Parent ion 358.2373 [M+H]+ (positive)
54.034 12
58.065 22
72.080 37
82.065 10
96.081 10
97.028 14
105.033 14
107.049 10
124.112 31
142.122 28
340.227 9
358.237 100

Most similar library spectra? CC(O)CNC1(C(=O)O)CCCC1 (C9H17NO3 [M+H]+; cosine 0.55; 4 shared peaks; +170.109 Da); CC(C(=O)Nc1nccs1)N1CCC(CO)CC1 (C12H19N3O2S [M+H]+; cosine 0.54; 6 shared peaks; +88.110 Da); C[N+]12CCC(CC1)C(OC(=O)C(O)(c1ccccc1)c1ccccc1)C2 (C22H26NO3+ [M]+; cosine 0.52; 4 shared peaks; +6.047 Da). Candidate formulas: C22H31NO3 (-1.0 ppm), C16H32N5O2P (+1.9 ppm), C15H28FN7O2 (+3.3 ppm), C17H34F3NOS (-3.6 ppm); 12 CHNOPSFCl formulas within 5 ppm. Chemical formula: C22H31NO3. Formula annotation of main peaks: 142.122 C8H16NO+; 124.112 C8H14N+; 72.080 C4H10N+. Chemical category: Benzenoids / Benzene and substituted derivatives. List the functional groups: ester; alcohol; tertiary amine; benzene ring; alkyne. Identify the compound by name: oxybutynin. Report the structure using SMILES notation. CCN(CC)CC#CCOC(=O)C(O)(c1ccccc1)C1CCCCC1. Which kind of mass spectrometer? Orbitrap ID-X. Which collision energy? merged NCE 20/30/60.
